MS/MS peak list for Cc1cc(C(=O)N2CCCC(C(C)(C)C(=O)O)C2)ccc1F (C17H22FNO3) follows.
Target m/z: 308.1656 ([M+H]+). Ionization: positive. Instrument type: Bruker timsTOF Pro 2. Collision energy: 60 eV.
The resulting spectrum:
109.0456	999
137.0405	369
83.0294	201
Ion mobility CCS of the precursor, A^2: 170.0
